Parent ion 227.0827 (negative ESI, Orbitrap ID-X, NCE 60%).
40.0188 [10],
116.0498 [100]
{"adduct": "[M-H]-", "candidate_formulas": "C13H12N2O2 (+0.4 ppm), C5H14ClFN6O (-0.8 ppm), C6H12N8S (-2.6 ppm), C8H15F3N2S (-3.6 ppm), C8H13ClN6 (+4.2 ppm); 8 CHNOPSFCl formulas within 5 ppm", "formula": "C13H12N2O2", "smiles": "O=C(O)c1ccccc1-n1ccc(C2CC2)n1"}
